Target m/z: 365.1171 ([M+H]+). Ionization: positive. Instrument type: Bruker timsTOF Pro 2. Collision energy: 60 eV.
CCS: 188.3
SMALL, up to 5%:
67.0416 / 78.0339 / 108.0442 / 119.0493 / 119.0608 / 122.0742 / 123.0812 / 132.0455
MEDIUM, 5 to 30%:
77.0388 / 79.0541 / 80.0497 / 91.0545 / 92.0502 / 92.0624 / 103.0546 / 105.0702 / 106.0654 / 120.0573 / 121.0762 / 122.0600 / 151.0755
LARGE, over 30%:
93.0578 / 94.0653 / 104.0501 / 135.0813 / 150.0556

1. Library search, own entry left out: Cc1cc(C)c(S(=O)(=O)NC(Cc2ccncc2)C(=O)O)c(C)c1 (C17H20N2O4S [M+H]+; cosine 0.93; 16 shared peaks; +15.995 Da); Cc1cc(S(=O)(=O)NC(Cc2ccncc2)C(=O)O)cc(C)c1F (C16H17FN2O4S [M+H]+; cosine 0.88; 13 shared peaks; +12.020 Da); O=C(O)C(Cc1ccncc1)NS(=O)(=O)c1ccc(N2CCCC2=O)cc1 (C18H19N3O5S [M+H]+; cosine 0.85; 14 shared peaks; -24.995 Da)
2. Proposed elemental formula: C17H20N2O5S
3. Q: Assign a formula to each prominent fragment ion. 150.0556 C8H8NO2+; 104.0501 C7H6N+; 93.0578 C6H7N+
4. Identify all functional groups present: carboxylic acid, methoxy, sulfonamide, benzene ring, pyridine
5. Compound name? 2-(4-methoxy-2,5-dimethylbenzenesulfonamido)-3-(pyridin-4-yl)propanoic acid
6. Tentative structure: COc1cc(C)c(S(=O)(=O)NC(Cc2ccncc2)C(=O)O)cc1C
